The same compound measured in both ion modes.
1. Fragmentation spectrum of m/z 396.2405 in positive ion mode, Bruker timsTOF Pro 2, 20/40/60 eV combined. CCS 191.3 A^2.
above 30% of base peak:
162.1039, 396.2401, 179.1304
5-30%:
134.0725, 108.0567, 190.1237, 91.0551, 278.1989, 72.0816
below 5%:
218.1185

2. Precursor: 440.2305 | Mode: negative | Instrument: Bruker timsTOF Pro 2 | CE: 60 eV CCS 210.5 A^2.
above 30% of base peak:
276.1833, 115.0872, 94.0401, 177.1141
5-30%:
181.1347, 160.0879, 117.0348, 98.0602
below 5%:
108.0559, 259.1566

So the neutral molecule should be 395.2332 from 396.2405 as [M+H]+; 395.2323 from 440.2305 as [M+HCOO]-.
- Composition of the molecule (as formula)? C22H29N5O2
- Major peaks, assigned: from the [M+H]+ precursor, 190.1237 C12H16NO+, 179.1304 C9H15N4+, 162.1039 C9H12N3+, 134.0725 C7H8N3+, 108.0567 C5H6N3+
- What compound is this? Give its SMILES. CCCC(NC(=O)Cc1ccccc1)C(=O)NC1CCCN(c2ncccn2)C1
- Identify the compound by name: 2-(2-phenylacetamido)-N-[1-(pyrimidin-2-yl)piperidin-3-yl]pentanamide
